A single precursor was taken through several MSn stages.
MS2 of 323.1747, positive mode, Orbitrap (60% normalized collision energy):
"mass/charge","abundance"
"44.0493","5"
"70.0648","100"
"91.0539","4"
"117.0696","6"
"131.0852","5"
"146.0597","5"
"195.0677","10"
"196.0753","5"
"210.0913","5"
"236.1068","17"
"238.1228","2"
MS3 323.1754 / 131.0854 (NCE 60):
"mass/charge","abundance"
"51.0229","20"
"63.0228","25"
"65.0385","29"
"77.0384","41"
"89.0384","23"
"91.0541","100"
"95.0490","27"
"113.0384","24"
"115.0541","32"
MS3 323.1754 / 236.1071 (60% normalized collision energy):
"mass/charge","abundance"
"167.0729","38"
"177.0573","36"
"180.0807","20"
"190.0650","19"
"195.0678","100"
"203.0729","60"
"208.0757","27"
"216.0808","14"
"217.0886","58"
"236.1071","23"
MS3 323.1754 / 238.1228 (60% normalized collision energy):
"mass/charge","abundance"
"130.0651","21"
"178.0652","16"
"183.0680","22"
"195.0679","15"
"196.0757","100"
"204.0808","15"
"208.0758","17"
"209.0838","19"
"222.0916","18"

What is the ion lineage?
C20H23N2O2+, minus C10H12N2O2 gives C10H11+
C20H23N2O2+, minus C4H9NO gives C16H14NO+
C20H23N2O2+, minus C4H7NO gives C16H16NO+
Precursor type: [M+H]+
Chemical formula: C20H22N2O2
Compound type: Alkaloids and derivatives / Gelsemium alkaloids
Where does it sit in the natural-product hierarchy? Alkaloids / Tryptophan alkaloids
Common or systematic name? Gelsemine
Putative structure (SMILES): C=CC12CN(C)C3C4COC(CC41)C1(C(=O)Nc4ccccc41)C32
Occurrence, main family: Gelsemiaceae
